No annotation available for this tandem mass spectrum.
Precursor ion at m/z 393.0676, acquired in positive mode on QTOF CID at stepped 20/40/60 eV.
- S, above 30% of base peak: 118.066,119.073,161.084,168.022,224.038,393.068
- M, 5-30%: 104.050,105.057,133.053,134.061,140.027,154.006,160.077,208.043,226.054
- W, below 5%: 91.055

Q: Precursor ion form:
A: [M+H]+
Q: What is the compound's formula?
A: C18H17ClN2O4S
Q: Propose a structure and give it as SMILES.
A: N1(C(C)=O)CCc2cc(S(=O)(=O)N3CCOc4c(Cl)cccc43)ccc21
